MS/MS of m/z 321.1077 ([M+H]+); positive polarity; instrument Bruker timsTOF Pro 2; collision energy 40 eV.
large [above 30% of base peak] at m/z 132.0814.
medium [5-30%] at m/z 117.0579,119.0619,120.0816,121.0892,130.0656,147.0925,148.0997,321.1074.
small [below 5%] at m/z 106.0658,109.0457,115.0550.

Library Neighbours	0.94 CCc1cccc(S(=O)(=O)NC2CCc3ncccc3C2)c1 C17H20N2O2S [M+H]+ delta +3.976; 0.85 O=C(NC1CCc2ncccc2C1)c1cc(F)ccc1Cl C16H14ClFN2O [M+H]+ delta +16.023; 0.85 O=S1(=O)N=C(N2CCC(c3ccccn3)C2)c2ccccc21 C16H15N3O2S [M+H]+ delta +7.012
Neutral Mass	320.0995
Formula	C16H17FN2O2S
Fragments	148.0997 C9H12N2+, 130.0656 C9H8N+
Name	4-fluoro-3-methyl-N-(5,6,7,8-tetrahydroquinolin-6-yl)benzene-1-sulfonamide
Smiles	Cc1cc(S(=O)(=O)NC2CCc3ncccc3C2)ccc1F
